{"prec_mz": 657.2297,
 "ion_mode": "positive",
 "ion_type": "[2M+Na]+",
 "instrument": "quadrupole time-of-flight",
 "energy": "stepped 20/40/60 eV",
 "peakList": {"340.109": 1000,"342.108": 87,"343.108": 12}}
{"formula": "C16H19N3O2S"}
